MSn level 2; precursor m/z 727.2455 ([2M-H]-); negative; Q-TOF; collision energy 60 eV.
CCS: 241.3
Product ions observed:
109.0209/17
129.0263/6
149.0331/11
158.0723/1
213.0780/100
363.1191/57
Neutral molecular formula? C16H15F3N6O
Annotate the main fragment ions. 213.0780 C11H9N4O-; 129.0263 C5H3F2N2-; 109.0209 C5H2FN2-
Structure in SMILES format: Cn1cc(C(F)(F)F)c(C(=O)NCCc2nc(-c3ccccc3)n[nH]2)n1
